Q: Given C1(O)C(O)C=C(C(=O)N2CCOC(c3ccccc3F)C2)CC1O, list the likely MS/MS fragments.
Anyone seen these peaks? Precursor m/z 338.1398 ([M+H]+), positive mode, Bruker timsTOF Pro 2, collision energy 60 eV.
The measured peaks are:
| m/z | rel. int. | ion |
|---|---|---|
| 93.0334 | 999 | C6H5O+ |
| 94.0643 | 336 | C6H8N+ |
| 109.0440 | 663 | C7H6F+ |
| 133.0620 | 359 |  |
| 136.0743 | 323 | C8H10NO+ |
| 147.0618 | 428 | C10H8F+ |
| 148.0538 | 317 | C9H7FN+ |
| 201.0692 | 330 |  |
CCS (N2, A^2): 200.0
